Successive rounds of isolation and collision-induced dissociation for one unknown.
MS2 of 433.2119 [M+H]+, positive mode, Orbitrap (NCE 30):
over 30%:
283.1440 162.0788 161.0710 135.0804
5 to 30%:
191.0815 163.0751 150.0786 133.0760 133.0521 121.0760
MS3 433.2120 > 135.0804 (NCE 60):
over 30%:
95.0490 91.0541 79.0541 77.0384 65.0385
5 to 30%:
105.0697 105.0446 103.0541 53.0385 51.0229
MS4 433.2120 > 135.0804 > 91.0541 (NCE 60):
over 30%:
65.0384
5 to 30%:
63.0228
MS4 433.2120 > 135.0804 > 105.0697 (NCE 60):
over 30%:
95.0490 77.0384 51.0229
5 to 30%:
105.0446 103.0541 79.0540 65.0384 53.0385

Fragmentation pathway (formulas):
C26H29N2O4+ -(C17H18N2O3)-> C9H11O+ -(C2H4O)-> C7H7+
C26H29N2O4+ -(C17H18N2O3)-> C9H11O+ -(CH2O)-> C8H9+
Q: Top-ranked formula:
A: C26H28N2O4
Q: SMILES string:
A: c1ccc(NC(=O)COc2c(C)cccc2C)cc1NC(=O)COc1c(C)cccc1C
